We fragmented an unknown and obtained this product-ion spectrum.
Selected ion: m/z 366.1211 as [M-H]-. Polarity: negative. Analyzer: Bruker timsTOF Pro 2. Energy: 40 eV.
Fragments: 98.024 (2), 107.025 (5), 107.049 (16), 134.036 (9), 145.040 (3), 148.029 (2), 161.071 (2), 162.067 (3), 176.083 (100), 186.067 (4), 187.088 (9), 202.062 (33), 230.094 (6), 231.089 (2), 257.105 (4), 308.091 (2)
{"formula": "C18H17N5O4", "smiles": "O=C(CCc1nc(-c2ccoc2)no1)Nc1ccc(NC(=O)C2CC2)nc1"}
